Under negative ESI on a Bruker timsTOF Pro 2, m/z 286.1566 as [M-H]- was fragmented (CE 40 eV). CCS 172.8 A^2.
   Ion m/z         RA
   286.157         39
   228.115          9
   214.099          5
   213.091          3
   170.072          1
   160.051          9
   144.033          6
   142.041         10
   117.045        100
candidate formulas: C9H21N9S (-0.6 ppm), C7H23FN7O2P (+1.4 ppm), C16H21N3O2 (+1.7 ppm), C15H26ClNO2 (-4.6 ppm), C11H22ClN7 (+4.7 ppm); 14 CHNOPSFCl formulas within 10 ppm
formula: C16H21N3O2
precursor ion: C16H20N3O2-
fragments: 228.115 C13H14N3O-; 142.041 C8H4N3-; 117.045 C7H5N2-
smiles: CC1(C)CC(NC(=O)c2c[nH]c3cccnc23)C(C)(C)O1
